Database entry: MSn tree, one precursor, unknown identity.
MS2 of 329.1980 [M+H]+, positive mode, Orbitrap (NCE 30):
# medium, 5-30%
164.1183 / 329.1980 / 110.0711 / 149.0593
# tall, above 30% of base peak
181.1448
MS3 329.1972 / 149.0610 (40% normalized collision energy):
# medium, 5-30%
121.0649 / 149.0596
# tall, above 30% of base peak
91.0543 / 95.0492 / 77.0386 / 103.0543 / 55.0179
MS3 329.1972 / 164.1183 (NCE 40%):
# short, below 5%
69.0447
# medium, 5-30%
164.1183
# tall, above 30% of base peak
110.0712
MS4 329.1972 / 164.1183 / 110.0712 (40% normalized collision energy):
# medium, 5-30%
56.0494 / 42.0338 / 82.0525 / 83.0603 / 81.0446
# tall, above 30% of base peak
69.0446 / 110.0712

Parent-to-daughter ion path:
C18H25N4O2+, minus C9H11NO2 gives C9H14N3+, minus C4H6 gives C5H8N3+
1. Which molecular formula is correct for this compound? C18H24N4O2
2. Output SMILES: CCc1ccc(O)c(C(=O)NC2CCN(c3nccn3C)CC2)c1
